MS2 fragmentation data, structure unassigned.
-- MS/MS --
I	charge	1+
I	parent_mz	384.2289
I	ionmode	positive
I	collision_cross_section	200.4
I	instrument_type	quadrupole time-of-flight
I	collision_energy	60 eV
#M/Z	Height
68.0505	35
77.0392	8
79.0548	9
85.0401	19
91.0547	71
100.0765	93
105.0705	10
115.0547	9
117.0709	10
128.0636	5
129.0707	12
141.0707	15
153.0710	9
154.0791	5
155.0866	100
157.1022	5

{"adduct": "[M+H]+", "formula": "C22H29N3O3", "smiles": "COC1CC(c2nnc(C)o2)N(C(=O)CC2CCC(c3ccccc3)CC2)C1"}
